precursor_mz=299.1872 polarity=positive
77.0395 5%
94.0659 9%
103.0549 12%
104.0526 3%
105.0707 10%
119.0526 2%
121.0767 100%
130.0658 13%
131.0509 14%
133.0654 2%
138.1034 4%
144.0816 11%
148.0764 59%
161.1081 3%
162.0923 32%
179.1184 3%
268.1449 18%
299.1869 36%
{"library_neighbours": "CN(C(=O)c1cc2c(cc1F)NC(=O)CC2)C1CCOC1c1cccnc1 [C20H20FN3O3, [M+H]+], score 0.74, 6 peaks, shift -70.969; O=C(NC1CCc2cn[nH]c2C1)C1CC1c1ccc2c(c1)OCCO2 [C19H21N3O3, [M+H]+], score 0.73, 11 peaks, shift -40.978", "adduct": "[M+H]+", "formula": "C17H22N4O", "smiles": "CNCCc1ccccc1C(=O)NC1CCCc2cn[nH]c21", "instrument": "Bruker timsTOF Pro 2", "collision_energy": "20/40/60 eV combined", "ccs": "174.7"}
